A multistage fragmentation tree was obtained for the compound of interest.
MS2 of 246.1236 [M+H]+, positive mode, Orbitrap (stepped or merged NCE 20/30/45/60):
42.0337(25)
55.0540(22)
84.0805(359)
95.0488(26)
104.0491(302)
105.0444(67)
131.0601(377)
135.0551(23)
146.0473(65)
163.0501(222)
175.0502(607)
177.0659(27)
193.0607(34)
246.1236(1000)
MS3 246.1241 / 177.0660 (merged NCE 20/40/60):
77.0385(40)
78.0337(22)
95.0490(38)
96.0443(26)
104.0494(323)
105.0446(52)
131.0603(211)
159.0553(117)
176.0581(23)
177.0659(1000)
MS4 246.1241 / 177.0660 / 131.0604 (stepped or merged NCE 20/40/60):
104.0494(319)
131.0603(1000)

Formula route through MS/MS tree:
C13H16N3O2+, minus C4H7N gives C9H9N2O2+, minus CH2O2 gives C8H7N2+
Anyone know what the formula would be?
C13H15N3O2
Assigned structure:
O=C(O)c1cccn2cc(CN3CCCC3)nc12
